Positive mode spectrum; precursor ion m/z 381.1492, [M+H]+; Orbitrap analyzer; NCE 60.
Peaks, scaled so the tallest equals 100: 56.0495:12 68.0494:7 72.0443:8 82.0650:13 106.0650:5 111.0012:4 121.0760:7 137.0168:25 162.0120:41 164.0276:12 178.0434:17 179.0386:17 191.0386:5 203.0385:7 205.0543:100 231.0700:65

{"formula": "C19H20N6OS", "smiles": "O=C(CN1CCN(c2ccnc(-c3nccs3)n2)CC1)Nc1ccccc1"}
